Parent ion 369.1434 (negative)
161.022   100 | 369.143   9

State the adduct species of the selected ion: [M-H]-
Monoisotopic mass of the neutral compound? 370.1504
Formulas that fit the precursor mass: C18H21F3N2O3 (+0.7 ppm), C16H23F5N2S (+1.3 ppm), C22H24FO2P (+2.4 ppm), C13H24F2N4O4S (+5.5 ppm), C13H28Cl2N6S (+9.1 ppm); 87 CHNOPSFCl formulas within 10 ppm
Composition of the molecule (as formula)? C18H21F3N2O3
Annotate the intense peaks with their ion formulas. 161.022 C7H4F3O-
Groups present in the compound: amide, benzene ring, piperidine, trifluoromethyl
Any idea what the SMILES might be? O=C(COc1ccccc1C(F)(F)F)NC1CCN(C(=O)C2CC2)CC1
Which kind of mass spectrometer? Bruker timsTOF Pro 2
Energy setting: 20/40/60 eV combined
CCS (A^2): 188.4
